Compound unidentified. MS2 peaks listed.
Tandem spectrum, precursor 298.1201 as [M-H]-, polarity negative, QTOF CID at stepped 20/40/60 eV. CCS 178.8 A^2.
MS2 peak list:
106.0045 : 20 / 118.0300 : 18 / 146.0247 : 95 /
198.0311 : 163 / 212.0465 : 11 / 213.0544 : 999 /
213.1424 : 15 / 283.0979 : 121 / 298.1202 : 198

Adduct [M-H]- -> M = 298.1201 + 1.0073 = 299.1274 Da
Filtering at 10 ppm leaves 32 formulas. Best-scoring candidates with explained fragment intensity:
C16H17N3O3 +1.3 ppm, 99%
C11H18ClN7O +4.1 ppm, 99%
C11H26ClN3S2 +5.7 ppm, 99%
C9H14FN9O2 +6.4 ppm, 99%
Equal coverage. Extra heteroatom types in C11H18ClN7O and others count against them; C16H17N3O3 stands (+1.3 ppm, RDBE 10).
Peak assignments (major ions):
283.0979 C15H13N3O3-, loss of a methyl radical (CH3)
198.0311 C10H4N3O2-, loss of C6H12O
146.0247 C8H4NO2-, loss of C8H12N2O
Substructure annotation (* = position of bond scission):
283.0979 *Oc1ccc(-c2nc(C#N)c(NCC3CCCO3)o2)cc1
198.0311 *Nc1oc(-c2ccc(O*)cc2)nc1C#N
Correct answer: COc1ccc(-c2nc(C#N)c(NCC3CCCO3)o2)cc1 with formula C16H17N3O3
